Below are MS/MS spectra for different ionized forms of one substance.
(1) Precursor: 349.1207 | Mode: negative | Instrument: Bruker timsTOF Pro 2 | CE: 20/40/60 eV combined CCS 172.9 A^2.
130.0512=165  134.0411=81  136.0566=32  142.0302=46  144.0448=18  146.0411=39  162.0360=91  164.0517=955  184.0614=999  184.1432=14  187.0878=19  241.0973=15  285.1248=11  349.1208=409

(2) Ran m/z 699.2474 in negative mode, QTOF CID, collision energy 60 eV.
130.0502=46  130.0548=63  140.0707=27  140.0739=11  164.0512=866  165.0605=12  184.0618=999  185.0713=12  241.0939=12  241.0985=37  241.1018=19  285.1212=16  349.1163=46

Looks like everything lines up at 350.1280 from 349.1207 as [M-H]-, 350.1273 from 699.2474 as [2M-H]- neutral.
FORMULA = C17H19FN2O5
FRAGMENTS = from the [M-H]- precursor, 184.0614 C8H10NO4-, 164.0517 C9H7FNO-, 162.0360 C9H5FNO-, 134.0411 C8H5FN-, 130.0512 C5H8NO3-
SMILES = O=C(O)C1CN(C(=O)CCN2C(=O)CCc3cc(F)ccc32)CCO1
